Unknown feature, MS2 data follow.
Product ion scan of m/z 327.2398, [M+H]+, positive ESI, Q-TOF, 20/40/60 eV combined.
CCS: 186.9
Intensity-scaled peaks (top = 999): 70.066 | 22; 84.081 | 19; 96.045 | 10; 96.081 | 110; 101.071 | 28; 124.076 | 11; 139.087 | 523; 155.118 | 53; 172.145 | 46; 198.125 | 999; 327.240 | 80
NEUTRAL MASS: 326.2318
PRECURSOR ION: C16H31N4O3+
FRAGMENTS: 198.125 C9H16N3O2+, 139.087 C7H11N2O+, 96.081 C6H10N+
FORMULA: C16H30N4O3
RDBE: 4
GROUPS: amide, tertiary amine, urea, piperidine
SMILES: CNC(=O)CN1CCC(NC(=O)NC2CCOC(C)(C)C2)CC1
